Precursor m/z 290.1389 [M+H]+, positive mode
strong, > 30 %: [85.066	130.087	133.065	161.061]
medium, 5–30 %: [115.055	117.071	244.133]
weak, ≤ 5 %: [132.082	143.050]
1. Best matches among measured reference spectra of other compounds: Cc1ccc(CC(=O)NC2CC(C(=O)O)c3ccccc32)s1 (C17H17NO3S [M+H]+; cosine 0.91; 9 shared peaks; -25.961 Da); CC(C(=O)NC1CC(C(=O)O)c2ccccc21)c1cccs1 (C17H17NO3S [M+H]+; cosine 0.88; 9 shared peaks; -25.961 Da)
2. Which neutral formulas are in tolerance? C16H19NO4 (+0.7 ppm), C11H20ClN5O2 (+3.7 ppm), C9H16FN7O3 (+6.1 ppm), C14H18F3NO2 (+9.2 ppm); 21 CHNOPSFCl formulas within 10 ppm
3. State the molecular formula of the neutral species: C16H19NO4
4. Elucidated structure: O=C(NC1(C(=O)O)CCc2ccccc21)C1CCCCO1
5. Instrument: Bruker timsTOF Pro 2
6. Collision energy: 20 eV
7. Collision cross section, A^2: 245.2
